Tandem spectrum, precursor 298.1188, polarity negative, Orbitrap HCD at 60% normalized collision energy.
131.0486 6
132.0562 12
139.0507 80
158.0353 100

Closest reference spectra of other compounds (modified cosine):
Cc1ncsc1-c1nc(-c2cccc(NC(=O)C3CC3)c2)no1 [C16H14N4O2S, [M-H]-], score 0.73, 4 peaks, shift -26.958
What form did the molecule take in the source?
[M-H]-
From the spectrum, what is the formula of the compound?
C16H17N3O3
Predicted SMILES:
O=C(Nc1cccc(-c2noc(C3CCCO3)n2)c1)C1CC1
